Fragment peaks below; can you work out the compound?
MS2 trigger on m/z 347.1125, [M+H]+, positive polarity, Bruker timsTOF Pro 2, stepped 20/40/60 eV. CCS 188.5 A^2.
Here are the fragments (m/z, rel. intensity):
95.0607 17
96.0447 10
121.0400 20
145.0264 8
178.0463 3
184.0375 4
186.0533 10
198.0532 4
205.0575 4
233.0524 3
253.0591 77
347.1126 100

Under [M+H]+, neutral M equals 347.1125 - 1.0073 = 346.1052 Da.
Against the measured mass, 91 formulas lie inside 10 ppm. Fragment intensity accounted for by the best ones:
C12H11FN10O2 +0.5 ppm, 100%
C12H19N4O6P +2.9 ppm, 100%
C17H13F3N4O +3.1 ppm, 100%
Tied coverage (C17H13F3N4O / C12H11FN10O2). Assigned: C17H13F3N4O | +3.1 ppm | RDBE 12
Explaining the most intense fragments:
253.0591 C12H8F3N2O+, loss of C5H6N2
205.0575 C11H7F2N2+, loss of C6H7FN2O
145.0264 C7H4F3+, loss of C10H10N4O
121.0400 C6H5N2O+, loss of C11H9F3N2
95.0607 C5H7N2+, loss of C12H7F3N2O
Likely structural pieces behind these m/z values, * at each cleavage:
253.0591 *C(=O)c1cnn(-c2cccc(C(F)(F)F)c2)c1C
145.0264 *c1cccc(C(F)(F)F)c1
121.0400 *C(=O)Nc1cccnc1
95.0607 *Nc1cccnc1
Best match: 5-methyl-N-(pyridin-3-yl)-1-[3-(trifluoromethyl)phenyl]-1H-pyrazole-4-carboxamide (C17H13F3N4O), SMILES N(C(=O)c1cnn(-c2cccc(C(F)(F)F)c2)c1C)c1cccnc1
